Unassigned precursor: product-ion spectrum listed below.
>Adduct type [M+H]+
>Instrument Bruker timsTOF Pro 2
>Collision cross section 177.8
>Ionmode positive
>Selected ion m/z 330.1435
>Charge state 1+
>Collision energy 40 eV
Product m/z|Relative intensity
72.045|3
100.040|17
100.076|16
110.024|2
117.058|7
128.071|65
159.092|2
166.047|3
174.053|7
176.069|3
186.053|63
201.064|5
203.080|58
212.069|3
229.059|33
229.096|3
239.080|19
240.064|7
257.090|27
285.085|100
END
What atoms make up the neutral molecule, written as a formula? C15H18F3N3O2
Proposed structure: c12ncc(C(F)(F)F)cc1CN(C(=O)CCC(=O)NCC)CC2
